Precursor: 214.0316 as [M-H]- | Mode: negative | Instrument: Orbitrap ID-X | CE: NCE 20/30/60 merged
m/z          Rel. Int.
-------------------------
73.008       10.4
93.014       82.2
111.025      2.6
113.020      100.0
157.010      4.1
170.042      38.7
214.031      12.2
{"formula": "C9H7F2NO3", "smiles": "O=C(O)CNC(=O)c1cc(F)cc(F)c1"}
